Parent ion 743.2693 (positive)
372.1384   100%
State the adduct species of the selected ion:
[2M+H]+
Which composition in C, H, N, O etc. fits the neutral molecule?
C19H21N3O3S
Proposed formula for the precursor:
C38H43N6O6S2+
Instrument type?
Bruker timsTOF Pro 2
Energy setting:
20 eV
CCS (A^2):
265.8
